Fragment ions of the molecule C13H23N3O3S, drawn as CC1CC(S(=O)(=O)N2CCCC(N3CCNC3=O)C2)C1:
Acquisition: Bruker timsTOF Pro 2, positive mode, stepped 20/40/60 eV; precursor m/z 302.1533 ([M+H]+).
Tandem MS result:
over 30%: 238.1922, 170.1297, 84.0811
5 to 30%: 302.1548, 198.0706, 152.1438
up to 5%: 216.0808, 165.0891, 164.0825, 153.1025
